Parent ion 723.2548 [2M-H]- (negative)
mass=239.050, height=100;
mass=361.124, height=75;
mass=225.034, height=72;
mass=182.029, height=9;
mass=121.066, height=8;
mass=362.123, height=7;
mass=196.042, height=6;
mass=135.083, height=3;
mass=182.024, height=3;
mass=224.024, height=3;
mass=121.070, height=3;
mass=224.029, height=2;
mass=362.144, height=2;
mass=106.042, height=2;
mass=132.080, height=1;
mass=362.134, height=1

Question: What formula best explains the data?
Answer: C18H22N2O4S
Question: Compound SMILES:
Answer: COc1cc(CC(=O)NC(C)c2cccc(S(N)(=O)=O)c2)ccc1C
Question: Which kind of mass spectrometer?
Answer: Bruker timsTOF Pro 2
Question: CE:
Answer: 60 eV
Question: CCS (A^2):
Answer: 256.0
